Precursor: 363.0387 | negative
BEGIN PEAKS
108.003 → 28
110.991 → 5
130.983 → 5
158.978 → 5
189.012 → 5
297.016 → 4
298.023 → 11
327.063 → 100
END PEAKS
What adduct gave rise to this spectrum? [M+Cl]-. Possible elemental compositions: C12H9ClN10 (-2.2 ppm), C17H16N2OS2 (-3.4 ppm), C10H21N2O4PS2 (+3.8 ppm), C9H18ClFN6S2 (-4.2 ppm); 46 CHNOPSFCl formulas within 5 ppm. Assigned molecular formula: C17H16N2OS2. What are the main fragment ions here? 297.016 C15H9N2OS2-, 189.012 C9H5N2OS-, 130.983 C7HNS-, 108.003 C6H4S-. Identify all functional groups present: amide; thioether; benzene ring; thiazole. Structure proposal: CCSc1cccc(C(=O)Nc2ccc3nc(C)sc3c2)c1. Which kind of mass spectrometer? Orbitrap ID-X. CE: merged NCE 15/20/60.
